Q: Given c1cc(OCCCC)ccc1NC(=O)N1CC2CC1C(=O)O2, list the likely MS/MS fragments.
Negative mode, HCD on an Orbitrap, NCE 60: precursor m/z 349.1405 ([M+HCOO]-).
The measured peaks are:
high, > 30 %: m/z 44.9977 [CHO2-]; 112.0398 [C5H6NO2-]; 161.0474 [C9H7NO2-]
mid, 5–30 %: m/z 82.0293 [C4H4NO-]; 134.0240 [C7H4NO2-]; 135.0320 [C7H5NO2-]; 189.0422; 218.1180 [C13H16NO2-]
